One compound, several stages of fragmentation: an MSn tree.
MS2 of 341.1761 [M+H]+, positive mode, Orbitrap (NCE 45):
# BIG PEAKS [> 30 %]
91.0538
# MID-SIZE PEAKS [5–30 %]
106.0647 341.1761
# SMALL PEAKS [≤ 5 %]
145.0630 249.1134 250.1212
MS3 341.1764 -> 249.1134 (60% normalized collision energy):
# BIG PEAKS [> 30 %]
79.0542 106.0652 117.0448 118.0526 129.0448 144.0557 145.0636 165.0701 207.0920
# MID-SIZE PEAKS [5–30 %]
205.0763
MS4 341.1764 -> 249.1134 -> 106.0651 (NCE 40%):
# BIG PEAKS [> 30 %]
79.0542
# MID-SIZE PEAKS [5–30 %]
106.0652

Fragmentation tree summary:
C22H21N4+ -(C7H8)-> C15H13N4+ -(C8H5N3)-> C7H8N+
{"formula": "C22H20N4", "class": "Organoheterocyclic compounds > Diazanaphthalenes > Benzodiazines", "smiles": "c1ccc(CNc2nc(NCc3ccccc3)c3ccccc3n2)cc1", "name": "DBeQ"}
